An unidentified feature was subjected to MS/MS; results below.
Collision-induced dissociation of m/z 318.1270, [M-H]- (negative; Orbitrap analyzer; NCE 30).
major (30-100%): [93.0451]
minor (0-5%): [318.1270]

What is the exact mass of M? 319.1354. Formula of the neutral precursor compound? C16H21N3O2S. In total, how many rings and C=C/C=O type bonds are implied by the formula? 8. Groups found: sulfonamide; benzene ring; imidazole. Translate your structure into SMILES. Cc1cc(C)c(C)c(S(=O)(=O)N2CCc3nc[nH]c3C2)c1C. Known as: 5-(2,3,5,6-TETRAMETHYLBENZENESULFONYL)-1H,4H,5H,6H,7H-IMIDAZO[4,5-C]PYRIDINE.
